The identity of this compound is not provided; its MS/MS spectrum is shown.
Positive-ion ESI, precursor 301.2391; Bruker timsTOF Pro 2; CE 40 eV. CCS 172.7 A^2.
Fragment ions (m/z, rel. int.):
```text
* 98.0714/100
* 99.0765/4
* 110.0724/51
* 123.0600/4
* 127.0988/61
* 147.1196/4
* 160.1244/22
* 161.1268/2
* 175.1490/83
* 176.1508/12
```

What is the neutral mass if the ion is [M+H]+? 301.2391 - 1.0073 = 300.2318 Da.
Within 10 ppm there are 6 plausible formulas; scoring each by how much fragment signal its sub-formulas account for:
C18H28N4 +1.4 ppm, 94%
C15H29FN4O -2.4 ppm, 70%
C8H26F2N10 +2.8 ppm, 28%
C17H32O4 +5.9 ppm, 15%
C15H32N4S -9.8 ppm, 62%
Record: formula C18H28N4; mass accuracy +1.4 ppm; RDBE 7; chosen by fragment support.
Fragment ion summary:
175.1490 C13H19+, loss of C5H10N4
160.1244 C12H16+, loss of C6H13N4
127.0988 C5H11N4+, loss of C13H18
110.0724 C5H8N3+, loss of C13H21N
98.0714 C4H8N3+, loss of C14H21N
Q: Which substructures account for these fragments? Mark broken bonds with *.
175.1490 *C(C)(C)c1ccc(C(C)(C)C)cc1
127.0988 *NCc1nnc(C)n1C
110.0724 *Cc1nnc(C)n1C
98.0714 *c1nnc(C)n1C
Spectrum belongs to [2-(4-tert-butylphenyl)propan-2-yl][(4,5-dimethyl-4H-1,2,4-triazol-3-yl)methyl]amine (C18H28N4); structure given as Cc1nnc(CNC(C)(C)c2ccc(C(C)(C)C)cc2)n1C.
